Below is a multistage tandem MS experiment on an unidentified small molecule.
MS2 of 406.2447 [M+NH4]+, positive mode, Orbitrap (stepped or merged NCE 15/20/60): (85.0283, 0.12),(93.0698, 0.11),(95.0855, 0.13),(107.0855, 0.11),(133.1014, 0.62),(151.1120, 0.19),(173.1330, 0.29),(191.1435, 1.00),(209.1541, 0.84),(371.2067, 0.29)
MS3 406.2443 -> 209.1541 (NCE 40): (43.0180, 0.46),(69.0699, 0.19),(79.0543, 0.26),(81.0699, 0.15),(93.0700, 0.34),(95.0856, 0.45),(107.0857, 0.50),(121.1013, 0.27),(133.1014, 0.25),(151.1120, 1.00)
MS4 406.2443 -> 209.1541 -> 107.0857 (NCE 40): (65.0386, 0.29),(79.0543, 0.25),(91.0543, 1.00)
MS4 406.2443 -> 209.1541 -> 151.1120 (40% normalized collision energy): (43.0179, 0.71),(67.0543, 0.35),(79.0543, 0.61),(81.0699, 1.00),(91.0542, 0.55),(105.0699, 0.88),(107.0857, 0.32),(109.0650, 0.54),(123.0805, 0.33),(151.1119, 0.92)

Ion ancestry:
C19H36NO8+ -(C6H15NO6)-> C13H21O2+ -(C5H10O2)-> C8H11+
C19H36NO8+ -(C6H15NO6)-> C13H21O2+ -(C3H6O)-> C10H15O+
1. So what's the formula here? C19H32O8
2. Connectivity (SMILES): CC(=O)CCC1=C(C)C(OC2OC(CO)C(O)C(O)C2O)C(O)CC1(C)C
